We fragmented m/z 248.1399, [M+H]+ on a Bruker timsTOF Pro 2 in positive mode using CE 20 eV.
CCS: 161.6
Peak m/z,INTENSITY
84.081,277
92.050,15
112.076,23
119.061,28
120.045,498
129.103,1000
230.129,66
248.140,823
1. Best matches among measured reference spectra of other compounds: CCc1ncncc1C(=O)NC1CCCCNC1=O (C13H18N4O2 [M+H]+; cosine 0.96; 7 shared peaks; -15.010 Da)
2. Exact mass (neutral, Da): 247.1321
3. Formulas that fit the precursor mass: C13H17N3O2 (+2.2 ppm), C12H22ClNO2 (-5.2 ppm), C8H18ClN7 (+5.7 ppm), C8H17F4N3O (+7.5 ppm); 6 CHNOPSFCl formulas within 10 ppm
4. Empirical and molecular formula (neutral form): C13H17N3O2
5. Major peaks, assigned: 230.129 C13H16N3O+, 129.103 C6H13N2O+, 120.045 C7H6NO+, 84.081 C5H10N+
6. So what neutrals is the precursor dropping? H2O (water) to 230.129
7. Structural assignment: C1CCCNC(=O)C1NC(=O)Cc1cccnc1
